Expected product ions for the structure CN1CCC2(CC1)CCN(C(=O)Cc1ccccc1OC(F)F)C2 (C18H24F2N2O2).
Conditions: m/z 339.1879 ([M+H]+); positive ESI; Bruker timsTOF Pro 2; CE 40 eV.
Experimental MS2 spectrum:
mass/charge,Relative intensity
96.081,8
109.045,9
110.098,13
111.105,7
124.113,12
138.129,41
145.029,10
153.140,10
155.155,21
157.047,15
165.140,11
174.056,14
268.133,8
271.181,46
299.176,49
339.189,100
Collision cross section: 178.4
